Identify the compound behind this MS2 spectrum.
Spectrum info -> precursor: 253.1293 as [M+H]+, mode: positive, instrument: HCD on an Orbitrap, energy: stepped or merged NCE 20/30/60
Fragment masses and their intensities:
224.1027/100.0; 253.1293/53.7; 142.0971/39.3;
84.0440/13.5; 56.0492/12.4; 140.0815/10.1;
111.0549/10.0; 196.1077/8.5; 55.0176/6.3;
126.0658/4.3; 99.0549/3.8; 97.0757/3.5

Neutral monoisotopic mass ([M+H]+): 253.1293 - 1.0073 = 252.1220 Da
Candidates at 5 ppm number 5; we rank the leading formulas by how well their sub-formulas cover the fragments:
C11H16N4O3 -0.9 ppm, 100%
C9H18F2N4S 0.0 ppm, 55%
C6H17ClN8O +2.5 ppm, 41%
C10H20O7 +4.4 ppm, 0%
Alternative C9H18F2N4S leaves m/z 142.0971 unexplained; C11H16N4O3 annotates it as C6H12N3O+.
The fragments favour C11H16N4O3 (-0.9 ppm; RDBE 6).
Working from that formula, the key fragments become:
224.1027 C10H14N3O3+, loss of CH3N
142.0971 C6H12N3O+, loss of C5H5NO2
140.0815 C6H10N3O+, loss of C5H7NO2
84.0440 C4H6NO+, loss of C7H11N3O2
56.0492 C3H6N+, loss of C8H11N3O3
Annotation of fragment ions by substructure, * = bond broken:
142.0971 *N1CCN2C(=O)NCC2C1
140.0815 *N1CCN2C(=O)NCC2C1
84.0440 *C1CNC(=O)C1
Record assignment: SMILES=C(=O)(C1CNC(=O)C1)N1CCN2C(=O)NCC2C1; formula=C11H16N4O3
